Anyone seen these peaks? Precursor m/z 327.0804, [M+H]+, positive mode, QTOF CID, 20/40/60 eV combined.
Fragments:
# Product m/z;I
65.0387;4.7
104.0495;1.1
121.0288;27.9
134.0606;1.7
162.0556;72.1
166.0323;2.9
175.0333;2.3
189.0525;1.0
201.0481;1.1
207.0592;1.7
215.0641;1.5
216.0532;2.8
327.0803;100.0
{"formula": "C17H14N2O3S", "groups": "benzene ring; thiophene; pyrimidine", "smiles": "Cc1nc(Oc2ccc3c(c2)OCO3)c2c3c(sc2n1)CCC3", "name": "12-(1,3-dioxaindan-5-yloxy)-10-methyl-7-thia-9,11-diazatricyclo[6.4.0.0,2,6]dodeca-1(12),2(6),8,10-tetraene"}
